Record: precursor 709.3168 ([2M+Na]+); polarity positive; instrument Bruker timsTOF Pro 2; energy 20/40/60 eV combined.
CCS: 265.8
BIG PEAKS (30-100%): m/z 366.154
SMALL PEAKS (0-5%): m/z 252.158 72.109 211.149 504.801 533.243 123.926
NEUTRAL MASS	343.1644
FORMULA	C17H21N5O3
FRAGMENTS	366.154 C17H21N5NaO3+
SMILES	Cn1nc(C(=O)N2CCC(n3cc(C(=O)O)cn3)CC2)cc1C1CC1
